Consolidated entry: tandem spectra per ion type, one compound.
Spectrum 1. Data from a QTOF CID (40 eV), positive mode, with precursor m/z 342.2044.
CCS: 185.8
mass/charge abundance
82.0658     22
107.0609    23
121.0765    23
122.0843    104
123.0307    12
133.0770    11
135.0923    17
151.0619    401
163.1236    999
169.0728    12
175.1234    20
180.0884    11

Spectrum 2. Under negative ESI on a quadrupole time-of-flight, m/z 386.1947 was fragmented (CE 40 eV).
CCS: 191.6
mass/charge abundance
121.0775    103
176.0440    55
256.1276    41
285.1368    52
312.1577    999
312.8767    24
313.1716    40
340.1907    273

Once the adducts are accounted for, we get 341.1971 from 342.2044 as [M+H]+, 341.1965 from 386.1947 as [M+HCOO]-.
{"formula": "C17H23N7O", "fragments": "from the [M+H]+ precursor, 163.1236 C10H15N2+, 151.0619 C6H7N4O+, 122.0843 C7H10N2+", "smiles": "CC1(C)CN(C(=O)c2nc3n(n2)CCCN3)C1c1nccn1C1CC1"}
